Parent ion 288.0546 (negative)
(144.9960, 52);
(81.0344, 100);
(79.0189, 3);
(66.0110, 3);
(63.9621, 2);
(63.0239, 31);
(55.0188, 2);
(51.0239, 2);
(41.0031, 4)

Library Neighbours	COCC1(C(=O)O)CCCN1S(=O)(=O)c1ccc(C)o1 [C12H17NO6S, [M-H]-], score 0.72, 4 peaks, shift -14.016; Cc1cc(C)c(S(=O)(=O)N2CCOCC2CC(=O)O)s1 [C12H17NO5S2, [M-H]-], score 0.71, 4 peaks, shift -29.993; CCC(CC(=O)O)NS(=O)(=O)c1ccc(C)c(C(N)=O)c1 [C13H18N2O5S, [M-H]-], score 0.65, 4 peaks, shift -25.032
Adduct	[M-H]-
Neutral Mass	289.0620
Candidate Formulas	C11H15NO6S (-0.5 ppm), C10H13FN3O4P (-3.1 ppm), C12H16FNO2S2 (+4.2 ppm); 19 CHNOPSFCl formulas within 5 ppm
Formula	C11H15NO6S
Fragments	144.9960 C5H5O3S-; 81.0344 C5H5O-; 63.0239 C5H3-
Groups	carboxylic acid, alcohol, sulfonamide, furan
Smiles	CCC1(O)CN(S(=O)(=O)c2cc(C(=O)O)oc2C)C1
Instrument	Orbitrap ID-X, MSn scans merged into one pseudo-MS2
Collision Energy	merged NCE 15/20/40/60
